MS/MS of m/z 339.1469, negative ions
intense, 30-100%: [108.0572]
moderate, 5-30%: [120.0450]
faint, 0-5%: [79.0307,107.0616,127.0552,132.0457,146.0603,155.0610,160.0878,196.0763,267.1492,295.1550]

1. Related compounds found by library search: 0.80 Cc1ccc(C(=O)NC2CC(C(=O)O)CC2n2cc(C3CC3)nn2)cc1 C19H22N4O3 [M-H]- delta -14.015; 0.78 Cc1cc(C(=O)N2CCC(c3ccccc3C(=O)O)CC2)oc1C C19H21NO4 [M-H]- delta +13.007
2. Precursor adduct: [M-H]-
3. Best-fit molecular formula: C18H20N4O3
4. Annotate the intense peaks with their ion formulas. 120.0450 C7H6NO-; 108.0572 C5H6N3-
5. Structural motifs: carboxylic acid; amide; benzene ring; piperidine
6. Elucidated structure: CN(c1cccnn1)C1CCN(C(=O)c2cccc(C(=O)O)c2)CC1
7. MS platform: Bruker timsTOF Pro 2
8. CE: 40 eV
9. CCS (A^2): 187.2
